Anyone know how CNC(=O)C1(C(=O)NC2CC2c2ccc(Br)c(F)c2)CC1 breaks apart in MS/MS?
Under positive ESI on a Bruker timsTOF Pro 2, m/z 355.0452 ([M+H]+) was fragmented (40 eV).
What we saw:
69.034, 0.07; 78.034, 0.02
97.029, 0.09; 108.044, 0.03
124.039, 0.11; 126.055, 1.00
133.045, 0.17; 134.053, 0.62
149.061, 0.02; 186.956, 0.10
198.074, 0.03; 199.077, 0.03
229.999, 0.13
